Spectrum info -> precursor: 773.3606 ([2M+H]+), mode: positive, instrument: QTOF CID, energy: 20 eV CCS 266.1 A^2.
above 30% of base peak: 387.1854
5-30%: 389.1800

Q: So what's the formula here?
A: C20H26N4O2S
Q: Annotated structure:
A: CCC(CC)c1nnc(NC(=O)N2CCOC3(CCc4ccccc43)C2)s1
